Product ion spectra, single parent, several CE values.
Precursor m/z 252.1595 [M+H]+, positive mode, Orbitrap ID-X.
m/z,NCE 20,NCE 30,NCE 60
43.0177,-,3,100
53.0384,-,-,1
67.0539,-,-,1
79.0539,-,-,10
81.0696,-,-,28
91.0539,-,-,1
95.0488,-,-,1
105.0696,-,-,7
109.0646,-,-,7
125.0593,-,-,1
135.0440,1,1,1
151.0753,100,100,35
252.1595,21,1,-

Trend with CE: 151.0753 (C9H11O2+) dominant early, 43.0177 (C2H3O+) dominant late.
fragments	151.0753 C9H11O2+; 81.0696 C6H9+; 79.0539 C6H7+; 43.0177 C2H3O+
formula	C14H21NO3
smiles	Cc1oc(C(C)C)cc1C(=O)NCC1CCCO1
